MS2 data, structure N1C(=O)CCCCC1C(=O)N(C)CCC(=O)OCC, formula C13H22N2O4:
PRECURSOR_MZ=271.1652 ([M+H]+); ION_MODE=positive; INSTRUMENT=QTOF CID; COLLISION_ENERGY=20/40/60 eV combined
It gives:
Peak m/z	RelativeIntensity	ion
132.1022	100.0	C6H14NO2+
112.0761	61.7	C6H10NO+
271.1654	39.2	C13H23N2O4+
225.1240	18.0	C11H17N2O3+
84.0813	17.8	C5H10N+
194.0813	8.2	C10H12NO3+
67.0550	7.6	C5H7+
171.1133	7.1	C8H15N2O2+
